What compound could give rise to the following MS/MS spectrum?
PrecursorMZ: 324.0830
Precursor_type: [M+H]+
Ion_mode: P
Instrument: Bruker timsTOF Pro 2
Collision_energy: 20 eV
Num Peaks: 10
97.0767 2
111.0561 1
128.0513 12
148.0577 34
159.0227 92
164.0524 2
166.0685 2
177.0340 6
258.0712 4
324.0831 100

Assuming [M+H]+, subtracting the adduct gives 324.0830 - 1.0073 = 323.0757 Da for the neutral.
Mass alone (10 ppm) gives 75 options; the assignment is C11H15F2N3O4S, error +1.8 ppm, RDBE 5.
Breaking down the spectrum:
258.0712 C10H13FN3O2S+, loss of CH3FO2
159.0227 C5H7N2O2S+, loss of C6H9F2NO2
148.0577 C6H8F2NO+, loss of C5H8N2O3S
Result: 1-[(3,5-dimethyl-1H-pyrazol-4-yl)sulfonyl]-3,3-difluoropiperidine-4-carboxylic acid | C11H15F2N3O4S | Cc1n[nH]c(C)c1S(=O)(=O)N1CCC(C(=O)O)C(F)(F)C1
